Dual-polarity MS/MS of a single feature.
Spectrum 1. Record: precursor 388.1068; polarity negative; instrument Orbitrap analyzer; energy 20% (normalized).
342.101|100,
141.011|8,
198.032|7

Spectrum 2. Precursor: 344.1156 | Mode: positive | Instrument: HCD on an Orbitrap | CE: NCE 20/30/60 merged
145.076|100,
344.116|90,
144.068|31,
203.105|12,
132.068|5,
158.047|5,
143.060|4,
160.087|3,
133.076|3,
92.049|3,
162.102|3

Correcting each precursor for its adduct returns 343.1086 from 388.1068 as [M+HCOO]-; 343.1083 from 344.1156 as [M+H]+.
Formula: C18H18ClN3O2
Fragments: from the [M+HCOO]- precursor, 342.101 C18H17ClN3O2-; 198.032 C9H9ClNO2-; 141.011 C7H6ClO-
Smiles: Cc1cc(Cl)ccc1OCC(=O)NCCc1nc2ccccc2[nH]1
